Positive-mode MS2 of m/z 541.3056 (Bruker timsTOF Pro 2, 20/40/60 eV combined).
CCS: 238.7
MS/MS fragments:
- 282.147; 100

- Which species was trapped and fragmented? [2M+Na]+
- Which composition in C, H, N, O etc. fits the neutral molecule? C16H21NO2
